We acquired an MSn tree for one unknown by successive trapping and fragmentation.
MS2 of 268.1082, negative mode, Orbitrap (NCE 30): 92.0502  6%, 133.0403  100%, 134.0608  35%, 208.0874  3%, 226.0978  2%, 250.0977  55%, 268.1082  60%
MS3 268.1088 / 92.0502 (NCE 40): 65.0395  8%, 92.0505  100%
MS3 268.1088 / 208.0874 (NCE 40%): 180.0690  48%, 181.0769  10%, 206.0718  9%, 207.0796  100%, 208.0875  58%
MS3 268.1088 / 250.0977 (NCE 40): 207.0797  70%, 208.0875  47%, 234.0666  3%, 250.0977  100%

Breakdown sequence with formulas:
C15H14N3O2-, minus C9H8N2O2 gives C6H6N-
C15H14N3O2-, minus C2H4O2 gives C13H10N3-
C15H14N3O2-, minus H2O gives C15H12N3O-
Fragmented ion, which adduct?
[M-H]-
Which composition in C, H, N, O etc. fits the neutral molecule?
C15H15N3O2
Elucidated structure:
CC(=O)Nc1ccc(C(=O)Nc2ccccc2N)cc1
Compound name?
Tacedinaline
